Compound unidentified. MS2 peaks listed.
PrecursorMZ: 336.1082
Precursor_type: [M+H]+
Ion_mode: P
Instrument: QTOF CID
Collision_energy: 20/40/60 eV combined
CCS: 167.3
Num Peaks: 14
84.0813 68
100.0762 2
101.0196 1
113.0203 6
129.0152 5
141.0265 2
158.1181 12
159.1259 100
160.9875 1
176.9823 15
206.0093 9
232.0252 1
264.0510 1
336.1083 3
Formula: C14H19F2NO4S
Smiles: COCC1CN(S(=O)(=O)c2c(F)cccc2F)CC(C)(C)O1
